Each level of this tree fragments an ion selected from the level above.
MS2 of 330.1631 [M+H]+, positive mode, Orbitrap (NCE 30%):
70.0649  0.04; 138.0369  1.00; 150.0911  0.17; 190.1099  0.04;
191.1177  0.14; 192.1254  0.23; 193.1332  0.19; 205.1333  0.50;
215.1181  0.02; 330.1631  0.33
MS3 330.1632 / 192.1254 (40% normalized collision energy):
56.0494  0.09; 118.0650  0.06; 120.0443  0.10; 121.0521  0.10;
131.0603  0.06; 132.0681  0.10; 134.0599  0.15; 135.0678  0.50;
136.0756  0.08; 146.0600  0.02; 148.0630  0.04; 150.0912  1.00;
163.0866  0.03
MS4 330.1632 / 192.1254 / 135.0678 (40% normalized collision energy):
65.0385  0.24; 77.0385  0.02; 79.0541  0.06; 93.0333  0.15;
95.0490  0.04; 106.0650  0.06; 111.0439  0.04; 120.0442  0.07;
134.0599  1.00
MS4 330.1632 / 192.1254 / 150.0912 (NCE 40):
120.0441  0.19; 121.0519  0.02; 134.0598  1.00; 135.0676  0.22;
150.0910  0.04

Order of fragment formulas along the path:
C18H24N3OS+, minus C7H8NS gives C11H16N2O+, minus C3H7N gives C8H9NO+
C18H24N3OS+, minus C7H8NS gives C11H16N2O+, minus C2H4N gives C9H12NO+
What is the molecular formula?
C18H23N3OS
Structure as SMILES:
COc1ccccc1N1CCN(Cc2nc3c(s2)CCC3)CC1
